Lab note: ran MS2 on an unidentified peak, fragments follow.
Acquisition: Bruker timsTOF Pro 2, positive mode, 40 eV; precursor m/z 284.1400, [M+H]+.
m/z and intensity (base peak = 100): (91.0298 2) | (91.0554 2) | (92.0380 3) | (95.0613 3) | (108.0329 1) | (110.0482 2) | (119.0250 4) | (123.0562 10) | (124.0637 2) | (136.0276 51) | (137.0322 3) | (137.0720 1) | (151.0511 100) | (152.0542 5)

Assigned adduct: [M+H]+. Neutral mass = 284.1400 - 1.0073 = 283.1327 Da.
A 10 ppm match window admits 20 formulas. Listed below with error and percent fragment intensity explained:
C8H19ClFN7O +1.3 ppm, 55%
C13H18FN3O3 -1.8 ppm, 96%
C7H19FN7O2P +1.9 ppm, 34%
C16H17N3O2 +2.3 ppm, 96%
C13H21N3O2S -9.6 ppm, 99%
Rather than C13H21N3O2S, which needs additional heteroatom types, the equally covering C16H17N3O2 is selected (+2.3 ppm, RDBE 10).
The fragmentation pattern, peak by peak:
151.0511 C7H7N2O2+, loss of C9H11N
136.0276 C6H4N2O2+, loss of C10H14N
123.0562 C6H7N2O+, loss of C10H11NO
119.0250 C6H3N2O+, loss of C10H15NO
95.0613 C5H7N2+, loss of C11H11NO2
92.0380 C5H4N2+, loss of C11H14NO2
Fragment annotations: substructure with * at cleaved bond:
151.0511 *C(=O)Nc1cccnc1OC
136.0276 *Oc1ncccc1NC(*)=O
123.0562 *Nc1cccnc1OC
119.0250 *C(=O)Nc1cccnc1*
The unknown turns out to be N-(2-methoxypyridin-3-yl)-2-phenylazetidine-1-carboxamide; its formula is C16H17N3O2 and its SMILES is COc1ncccc1NC(=O)N1CCC1c1ccccc1.
